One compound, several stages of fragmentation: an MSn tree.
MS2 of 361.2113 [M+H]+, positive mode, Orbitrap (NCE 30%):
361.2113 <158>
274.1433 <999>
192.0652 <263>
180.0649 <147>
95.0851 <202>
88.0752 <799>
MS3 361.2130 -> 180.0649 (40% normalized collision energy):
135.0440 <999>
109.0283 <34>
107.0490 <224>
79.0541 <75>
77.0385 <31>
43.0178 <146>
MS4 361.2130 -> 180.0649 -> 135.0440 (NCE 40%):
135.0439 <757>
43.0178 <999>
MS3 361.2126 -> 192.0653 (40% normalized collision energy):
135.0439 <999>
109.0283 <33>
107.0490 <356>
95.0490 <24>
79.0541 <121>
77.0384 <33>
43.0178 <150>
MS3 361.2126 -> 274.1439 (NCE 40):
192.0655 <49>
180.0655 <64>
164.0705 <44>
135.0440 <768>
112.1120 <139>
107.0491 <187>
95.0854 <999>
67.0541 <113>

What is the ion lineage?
C20H29N2O4+ -(C11H19NO)-> C9H10NO3+ -(CH3NO)-> C8H7O2+
C20H29N2O4+ -(C10H19NO)-> C10H10NO3+
C20H29N2O4+ -(C4H9NO)-> C16H20NO3+
Molecular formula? C20H28N2O4. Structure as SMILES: O=C(NCC1(N2CCOCC2)CCCCC1)C1COc2ccccc2O1.
